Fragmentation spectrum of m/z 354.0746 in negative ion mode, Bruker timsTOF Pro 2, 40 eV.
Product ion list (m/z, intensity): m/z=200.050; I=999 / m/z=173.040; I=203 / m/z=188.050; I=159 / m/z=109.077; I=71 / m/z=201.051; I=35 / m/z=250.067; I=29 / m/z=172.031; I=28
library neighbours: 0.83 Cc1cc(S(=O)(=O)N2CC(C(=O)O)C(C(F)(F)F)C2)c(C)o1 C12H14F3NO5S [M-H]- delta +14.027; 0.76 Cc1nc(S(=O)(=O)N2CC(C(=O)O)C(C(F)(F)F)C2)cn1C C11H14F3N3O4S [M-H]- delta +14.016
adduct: [M-H]-
formula: C12H16F3N3O4S
rdbe: 5
smiles: Cc1nn(C)c(C)c1S(=O)(=O)N1CC(C(=O)O)C(C(F)(F)F)C1
